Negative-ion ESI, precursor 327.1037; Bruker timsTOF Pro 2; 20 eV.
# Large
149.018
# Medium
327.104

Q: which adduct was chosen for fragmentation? [M-H]-
MolecularFormula: C15H16N6OS
Putative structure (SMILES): Cc1nnc(CNC(=O)Nc2nc3ccccc3s2)n1C1CC1
